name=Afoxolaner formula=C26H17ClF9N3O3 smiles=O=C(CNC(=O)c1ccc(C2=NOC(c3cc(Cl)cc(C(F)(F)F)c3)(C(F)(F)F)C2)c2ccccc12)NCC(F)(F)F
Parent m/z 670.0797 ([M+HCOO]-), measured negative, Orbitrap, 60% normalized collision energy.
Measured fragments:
(65.9981,0.510),(113.0153,0.418),(161.0164,0.565),(166.0658,0.492),(186.0556,0.404),(245.9929,1.000),(262.0612,0.419),(290.0562,0.764).
